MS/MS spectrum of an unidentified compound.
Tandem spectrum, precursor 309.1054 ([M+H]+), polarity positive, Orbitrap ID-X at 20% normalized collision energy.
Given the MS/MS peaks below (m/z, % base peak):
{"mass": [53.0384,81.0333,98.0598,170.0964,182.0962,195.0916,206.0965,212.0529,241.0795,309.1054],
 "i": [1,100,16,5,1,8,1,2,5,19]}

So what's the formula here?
C18H16N2OS
Compound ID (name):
1-(biphenyl-4-yl)-3-(furan-2-ylmethyl)thiourea
What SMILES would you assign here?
S=C(NCc1ccco1)Nc1ccc(-c2ccccc2)cc1
